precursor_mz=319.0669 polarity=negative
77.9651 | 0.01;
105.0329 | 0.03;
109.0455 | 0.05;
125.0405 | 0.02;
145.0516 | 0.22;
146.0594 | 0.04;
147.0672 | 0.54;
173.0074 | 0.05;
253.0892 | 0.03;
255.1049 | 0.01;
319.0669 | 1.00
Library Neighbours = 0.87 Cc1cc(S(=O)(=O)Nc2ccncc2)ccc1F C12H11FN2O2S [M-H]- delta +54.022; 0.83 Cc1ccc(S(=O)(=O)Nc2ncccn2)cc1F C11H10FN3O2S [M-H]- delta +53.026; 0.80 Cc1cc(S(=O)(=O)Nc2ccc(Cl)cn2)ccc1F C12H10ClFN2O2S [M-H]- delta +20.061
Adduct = [M-H]-
Candidate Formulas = C14H13FN4O2S (-0.5 ppm), C15H19Cl2FO2 (-1.4 ppm), C13H12N4O6 (-4.7 ppm); 40 CHNOPSFCl formulas within 5 ppm
Formula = C14H13FN4O2S
Smiles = Cc1nc2c(NS(=O)(=O)c3ccc(F)c(C)c3)cccn2n1
Name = 4-FLUORO-3-METHYL-N-{2-METHYL-[1,2,4]TRIAZOLO[1,5-A]PYRIDIN-8-YL}BENZENE-1-SULFONAMIDE
Instrument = Orbitrap ID-X
Collision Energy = NCE 20/45/60 merged
